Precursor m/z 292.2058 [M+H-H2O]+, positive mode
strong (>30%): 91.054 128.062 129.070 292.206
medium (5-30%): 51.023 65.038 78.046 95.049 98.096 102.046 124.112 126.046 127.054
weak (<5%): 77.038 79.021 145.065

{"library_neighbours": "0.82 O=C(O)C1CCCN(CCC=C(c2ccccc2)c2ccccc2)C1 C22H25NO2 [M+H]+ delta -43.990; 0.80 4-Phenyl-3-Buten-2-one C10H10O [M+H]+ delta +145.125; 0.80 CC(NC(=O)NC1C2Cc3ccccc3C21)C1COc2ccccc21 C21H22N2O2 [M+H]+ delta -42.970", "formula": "C21H27NO", "fragments": "129.070 C10H9+, 128.062 C10H8+, 91.054 C7H7+", "diagnostic_ions": "77.038 = phenyl", "class": "Benzene and substituted derivatives / Diphenylmethanes", "name": "Diphenidol", "smiles": "OC(CCCN1CCCCC1)(c1ccccc1)c1ccccc1", "instrument": "Orbitrap ID-X, MSn scans merged into one pseudo-MS2", "collision_energy": "NCE 20/30/40/45/60 merged"}
